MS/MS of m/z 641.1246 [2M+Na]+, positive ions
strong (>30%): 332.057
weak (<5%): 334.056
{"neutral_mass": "309.0671", "formula": "C14H15NO5S", "precursor_ion": "C28H30N2NaO10S2+", "fragments": "332.057 C14H15NNaO5S+", "instrument": "Bruker timsTOF Pro 2", "collision_energy": "20/40/60 eV combined", "ccs": "241.3"}
